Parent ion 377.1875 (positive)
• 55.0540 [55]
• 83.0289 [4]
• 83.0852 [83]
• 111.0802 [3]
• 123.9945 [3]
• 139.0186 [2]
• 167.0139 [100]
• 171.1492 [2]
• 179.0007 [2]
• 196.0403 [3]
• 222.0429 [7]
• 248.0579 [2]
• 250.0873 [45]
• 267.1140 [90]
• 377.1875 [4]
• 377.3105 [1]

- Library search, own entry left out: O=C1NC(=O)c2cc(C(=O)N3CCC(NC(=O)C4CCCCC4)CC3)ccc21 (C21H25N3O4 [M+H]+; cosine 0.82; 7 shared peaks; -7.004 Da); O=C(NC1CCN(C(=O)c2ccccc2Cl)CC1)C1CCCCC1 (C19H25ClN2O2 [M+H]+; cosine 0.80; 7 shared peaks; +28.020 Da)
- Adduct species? [M+H]+
- What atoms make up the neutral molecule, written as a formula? C20H25FN2O4
- Which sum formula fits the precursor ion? C20H26FN2O4+
- 2D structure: O=C(O)c1ccc(C(=O)N2CCC(NC(=O)C3CCCCC3)CC2)c(F)c1
- MS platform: Orbitrap ID-X
- Collision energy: merged NCE 20/30/60
